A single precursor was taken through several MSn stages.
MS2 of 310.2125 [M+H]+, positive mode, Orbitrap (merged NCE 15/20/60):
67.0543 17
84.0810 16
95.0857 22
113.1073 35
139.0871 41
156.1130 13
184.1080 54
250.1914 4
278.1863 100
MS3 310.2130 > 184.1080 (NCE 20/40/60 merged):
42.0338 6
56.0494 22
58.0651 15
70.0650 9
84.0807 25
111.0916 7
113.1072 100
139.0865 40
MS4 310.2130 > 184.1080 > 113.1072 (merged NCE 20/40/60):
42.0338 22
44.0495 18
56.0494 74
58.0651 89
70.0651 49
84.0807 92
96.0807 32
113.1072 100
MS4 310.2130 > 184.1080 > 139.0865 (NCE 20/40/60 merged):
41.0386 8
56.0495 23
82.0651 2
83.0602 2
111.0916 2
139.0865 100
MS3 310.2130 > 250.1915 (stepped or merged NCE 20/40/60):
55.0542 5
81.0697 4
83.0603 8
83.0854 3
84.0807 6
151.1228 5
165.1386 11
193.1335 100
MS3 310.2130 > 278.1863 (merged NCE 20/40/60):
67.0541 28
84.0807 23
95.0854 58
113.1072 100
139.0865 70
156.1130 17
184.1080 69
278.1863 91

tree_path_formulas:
C16H28N3O3+ -(C8H14O)-> C8H14N3O2+ -(C2HNO2)-> C6H13N2+
C16H28N3O3+ -(C8H14O)-> C8H14N3O2+ -(CH3NO)-> C7H11N2O+
C16H28N3O3+ -(C2H4O2)-> C14H24N3O+
C16H28N3O3+ -(CH4O)-> C15H24N3O2+
Chemical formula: C16H27N3O3
SMILES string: C1CN(C2CC2)C(=O)CN1C(=O)NCC1(OC)CCCCC1
